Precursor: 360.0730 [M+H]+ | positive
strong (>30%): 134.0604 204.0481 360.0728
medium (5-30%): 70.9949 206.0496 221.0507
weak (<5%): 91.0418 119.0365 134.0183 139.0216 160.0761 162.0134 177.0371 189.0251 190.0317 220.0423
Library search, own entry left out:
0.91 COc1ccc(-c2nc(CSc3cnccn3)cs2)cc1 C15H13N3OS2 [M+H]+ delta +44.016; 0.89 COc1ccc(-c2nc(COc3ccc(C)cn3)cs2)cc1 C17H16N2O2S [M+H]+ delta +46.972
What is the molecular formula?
C18H17NO3S2
Fragment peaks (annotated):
204.0481 C11H10NOS+
Output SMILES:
COc1ccc(-c2nc(CS(=O)(=O)c3ccc(C)cc3)cs2)cc1
Instrument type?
Bruker timsTOF Pro 2
Energy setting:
stepped 20/40/60 eV
Collision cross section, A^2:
184.3
